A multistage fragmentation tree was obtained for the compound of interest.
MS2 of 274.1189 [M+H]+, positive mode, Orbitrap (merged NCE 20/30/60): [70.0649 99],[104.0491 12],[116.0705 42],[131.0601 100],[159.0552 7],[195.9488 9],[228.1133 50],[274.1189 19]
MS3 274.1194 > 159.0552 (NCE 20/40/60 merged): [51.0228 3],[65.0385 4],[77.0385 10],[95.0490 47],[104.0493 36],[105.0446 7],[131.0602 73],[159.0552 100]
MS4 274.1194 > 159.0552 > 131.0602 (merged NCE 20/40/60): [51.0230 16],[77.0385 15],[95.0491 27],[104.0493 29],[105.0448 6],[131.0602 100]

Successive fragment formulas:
C14H16N3O3+ -(C5H9NO2)-> C9H7N2O+ -(CO)-> C8H7N2+
formula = C14H15N3O3
smiles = O=C(O)C1CCCN1C(=O)Cc1[nH]nc2ccccc12
